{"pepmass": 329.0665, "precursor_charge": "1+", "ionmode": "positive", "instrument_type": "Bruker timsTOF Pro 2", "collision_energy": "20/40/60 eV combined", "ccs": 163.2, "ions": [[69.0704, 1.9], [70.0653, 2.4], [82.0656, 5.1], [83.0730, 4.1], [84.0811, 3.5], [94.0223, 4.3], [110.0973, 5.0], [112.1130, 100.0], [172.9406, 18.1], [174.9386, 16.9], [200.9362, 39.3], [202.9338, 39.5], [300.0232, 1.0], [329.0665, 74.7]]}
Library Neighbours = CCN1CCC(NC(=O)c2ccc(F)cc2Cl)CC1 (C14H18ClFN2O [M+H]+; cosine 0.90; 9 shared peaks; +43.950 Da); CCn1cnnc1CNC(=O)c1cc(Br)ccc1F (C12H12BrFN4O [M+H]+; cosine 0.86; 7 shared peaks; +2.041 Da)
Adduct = [M+H]+
Formula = C14H18BrFN2O
Precursor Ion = C14H19BrFN2O+
Rdbe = 6
Smiles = CN1CCC(CNC(=O)c2cc(F)ccc2Br)CC1
